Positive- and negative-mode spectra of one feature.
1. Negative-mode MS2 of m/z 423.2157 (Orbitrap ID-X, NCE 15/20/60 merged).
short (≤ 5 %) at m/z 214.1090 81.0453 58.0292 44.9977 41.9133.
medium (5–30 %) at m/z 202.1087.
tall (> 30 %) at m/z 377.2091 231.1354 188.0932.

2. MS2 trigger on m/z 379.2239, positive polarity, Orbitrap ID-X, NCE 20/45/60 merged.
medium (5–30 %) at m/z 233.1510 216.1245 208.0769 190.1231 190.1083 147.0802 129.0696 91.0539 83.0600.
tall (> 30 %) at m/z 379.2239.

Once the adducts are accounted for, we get 378.2175 from 423.2157 as [M+HCOO]-, 378.2166 from 379.2239 as [M+H]+.
FORMULA	C21H26N6O
FRAGMENTS	from the [M+HCOO]- precursor, 377.2091 C21H25N6O-, 231.1354 C11H15N6-, 214.1090 C11H12N5-, 81.0453 C4H5N2-, 58.0292 C2H4NO-
SMILES	c1(C)nccn1-c1cc(NCCNC(=O)CCCc2ccccc2)nc(C)n1
